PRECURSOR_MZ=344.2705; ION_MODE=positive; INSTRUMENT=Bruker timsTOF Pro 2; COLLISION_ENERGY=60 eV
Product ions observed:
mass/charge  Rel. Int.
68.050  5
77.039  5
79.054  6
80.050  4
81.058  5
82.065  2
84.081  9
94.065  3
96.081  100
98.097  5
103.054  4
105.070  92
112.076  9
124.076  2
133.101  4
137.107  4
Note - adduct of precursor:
[M+H]+
Composition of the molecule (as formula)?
C21H33N3O
2D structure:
Cc1ccccc1CC(C)NC(=O)CN1CCCC(N2CCCC2)C1
